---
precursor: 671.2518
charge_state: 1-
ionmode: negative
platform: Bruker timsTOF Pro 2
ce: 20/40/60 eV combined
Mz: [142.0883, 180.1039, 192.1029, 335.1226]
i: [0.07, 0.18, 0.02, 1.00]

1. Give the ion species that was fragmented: [2M-H]-
2. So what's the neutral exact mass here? 336.1297
3. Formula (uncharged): C14H19F3N2O4
4. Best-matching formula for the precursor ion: C28H37F6N4O8-
5. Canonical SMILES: O=C(NC1(C(=O)O)CCCCC1)C1CC(=O)N(CC(F)(F)F)C1
